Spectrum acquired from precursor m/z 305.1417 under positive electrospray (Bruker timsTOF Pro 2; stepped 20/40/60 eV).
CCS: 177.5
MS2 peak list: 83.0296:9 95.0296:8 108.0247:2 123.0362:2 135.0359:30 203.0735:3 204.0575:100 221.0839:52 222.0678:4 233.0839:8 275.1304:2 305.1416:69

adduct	[M+H]+
candidate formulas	C15H17FN4O2 (+2.9 ppm), C14H22ClFN2O2 (-3.2 ppm), C11H22F2O7 (+3.5 ppm), C15H25FOS2 (+4.4 ppm), C10H17F5N4O (+7.1 ppm); 34 CHNOPSFCl formulas within 10 ppm
formula	C15H17FN4O2
smiles	Cc1nc(C(=O)NC2CCOCC2)nn1-c1ccc(F)cc1
